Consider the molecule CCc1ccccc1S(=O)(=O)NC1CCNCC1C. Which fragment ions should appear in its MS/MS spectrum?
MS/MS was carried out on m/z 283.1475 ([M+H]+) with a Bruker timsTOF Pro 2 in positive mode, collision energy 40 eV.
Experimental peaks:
105.0701 3 C8H9+
98.0969 100 C6H12N+
96.0816 4 C6H10N+
81.0704 8 C6H9+
79.0548 4 C6H7+
70.0656 10 C4H8N+
69.0706 35 C5H9+
68.0501 3 C4H6N+
CCS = 165.6
